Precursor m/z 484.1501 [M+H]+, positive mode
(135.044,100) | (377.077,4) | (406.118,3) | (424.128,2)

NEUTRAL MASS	483.1430
FORMULA	C27H21N3O6
PRECURSOR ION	C27H22N3O6+
FRAGMENTS	377.077 C20H13N2O6+, 135.044 C8H7O2+
DIAGNOSTIC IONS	135.044 = methylenedioxybenzyl or methoxybenzoyl
SMILES	O=C(Cn1c(=O)n(Cc2ccc3c(c2)OCO3)c(=O)c2oc3ccccc3c21)NCc1ccccc1
INSTRUMENT	Orbitrap ID-X
COLLISION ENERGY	20% (normalized)
